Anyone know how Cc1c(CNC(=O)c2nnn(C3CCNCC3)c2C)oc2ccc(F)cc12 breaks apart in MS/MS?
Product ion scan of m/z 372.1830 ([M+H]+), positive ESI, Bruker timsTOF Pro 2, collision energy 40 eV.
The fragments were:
82.066 (16), 84.081 (35), 108.081 (4), 115.055 (4), 135.061 (3), 136.076 (13), 137.073 (3), 137.108 (2), 153.127 (14), 163.056 (100), 165.102 (3), 189.072 (3), 201.068 (3), 204.083 (14), 232.078 (3), 244.077 (3)
